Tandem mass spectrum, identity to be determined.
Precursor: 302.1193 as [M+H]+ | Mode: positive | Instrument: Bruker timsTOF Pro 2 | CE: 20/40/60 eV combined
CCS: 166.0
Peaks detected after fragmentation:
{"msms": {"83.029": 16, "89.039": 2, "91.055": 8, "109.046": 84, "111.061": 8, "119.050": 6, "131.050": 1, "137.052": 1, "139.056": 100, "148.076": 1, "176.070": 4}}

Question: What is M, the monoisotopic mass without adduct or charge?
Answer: 301.1114
Question: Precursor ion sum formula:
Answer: C17H17FNO3+
Question: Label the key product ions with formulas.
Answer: 176.070 C10H10NO2+; 139.056 C8H8FO+; 111.061 C7H8F+; 109.046 C7H6F+; 91.055 C7H7+; 83.029 C5H4F+
Question: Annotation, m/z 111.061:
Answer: C7H8F+
Question: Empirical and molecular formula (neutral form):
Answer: C17H16FNO3
Question: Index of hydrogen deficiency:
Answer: 10
Question: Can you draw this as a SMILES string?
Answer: c1cccc2c1OCC2C(=O)NCc1cc(F)ccc1OC
